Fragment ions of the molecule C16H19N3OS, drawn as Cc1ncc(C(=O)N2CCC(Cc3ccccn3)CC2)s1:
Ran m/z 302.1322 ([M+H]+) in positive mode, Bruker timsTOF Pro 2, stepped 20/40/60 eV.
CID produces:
tall: 98.006 [C4H4NS+] 126.001 [C5H4NOS+] 302.134 [C16H20N3OS+] | medium: 160.113 [C11H14N+] 203.118 [C12H15N2O+] | short: 93.058 [C6H7N+] 130.066 [C9H8N+] 131.073 [C9H9N+]
